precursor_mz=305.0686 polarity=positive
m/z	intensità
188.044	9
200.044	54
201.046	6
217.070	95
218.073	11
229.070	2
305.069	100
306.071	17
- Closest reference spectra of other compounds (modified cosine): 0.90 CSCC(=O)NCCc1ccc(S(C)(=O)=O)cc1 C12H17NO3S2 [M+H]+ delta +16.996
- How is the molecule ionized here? [M+H]+
- Candidate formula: C11H11F3N4OS
- Connectivity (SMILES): CSCC(=O)NCc1nnc2ccc(C(F)(F)F)cn12
- Common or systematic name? 2-(methylsulfanyl)-N-{[6-(trifluoromethyl)-[1,2,4]triazolo[4,3-a]pyridin-3-yl]methyl}acetamide
- Instrument: Bruker timsTOF Pro 2
- Energy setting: 20 eV
- CCS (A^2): 163.9
